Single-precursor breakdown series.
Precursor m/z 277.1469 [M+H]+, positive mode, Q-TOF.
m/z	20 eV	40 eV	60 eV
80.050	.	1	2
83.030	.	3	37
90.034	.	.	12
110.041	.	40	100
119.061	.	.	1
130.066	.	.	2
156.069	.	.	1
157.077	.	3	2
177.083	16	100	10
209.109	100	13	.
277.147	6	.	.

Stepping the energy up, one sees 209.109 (C11H14FN2O+) lose its lead to 110.041 (C6H5FN+).
fragments: 209.109 C11H14FN2O+, 177.083 C10H10FN2+, 110.041 C6H5FN+
formula: C14H17FN4O
smiles: COC1CC(c2ncc[nH]2)N(Cc2ccncc2F)C1
